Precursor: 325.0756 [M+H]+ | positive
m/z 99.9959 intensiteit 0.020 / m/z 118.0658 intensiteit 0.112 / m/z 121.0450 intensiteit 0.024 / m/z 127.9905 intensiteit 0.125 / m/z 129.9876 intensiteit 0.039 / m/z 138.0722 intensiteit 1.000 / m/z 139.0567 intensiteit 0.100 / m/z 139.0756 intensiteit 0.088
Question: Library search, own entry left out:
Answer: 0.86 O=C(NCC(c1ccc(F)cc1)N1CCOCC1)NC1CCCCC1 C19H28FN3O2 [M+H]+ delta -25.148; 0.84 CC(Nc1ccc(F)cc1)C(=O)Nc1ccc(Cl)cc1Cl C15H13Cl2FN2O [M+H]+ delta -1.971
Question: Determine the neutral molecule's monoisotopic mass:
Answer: 324.0677
Question: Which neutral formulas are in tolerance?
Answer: C15H14ClFN2O3 (+1.9 ppm), C9H18F2O8S (-2.2 ppm), C9H15F3O9 (+4.6 ppm); 92 CHNOPSFCl formulas within 10 ppm
Question: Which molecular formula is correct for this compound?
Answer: C15H14ClFN2O3
Question: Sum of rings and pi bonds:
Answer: 9
Question: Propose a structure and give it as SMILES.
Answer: c1cc(CC(NC(=O)c2cc(Cl)c[nH]2)C(=O)OC)ccc1F
Question: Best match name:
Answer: methyl 2-[(4-chloro-1H-pyrrol-2-yl)formamido]-3-(4-fluorophenyl)propanoate
Question: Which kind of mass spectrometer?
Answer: Bruker timsTOF Pro 2
Question: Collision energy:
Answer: 40 eV
Question: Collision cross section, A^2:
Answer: 167.9
